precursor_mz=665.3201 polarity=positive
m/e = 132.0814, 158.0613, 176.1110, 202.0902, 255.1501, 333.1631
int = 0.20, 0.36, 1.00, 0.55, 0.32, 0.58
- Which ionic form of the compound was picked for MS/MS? [2M+H]+
- Which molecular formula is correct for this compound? C18H24N2O2S
- Structure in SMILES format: CCS(=O)C1CCCC(NC(=O)c2c(C)[nH]c3ccccc23)C1
- Instrument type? Bruker timsTOF Pro 2
- CE: 40 eV
- CCS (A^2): 252.3
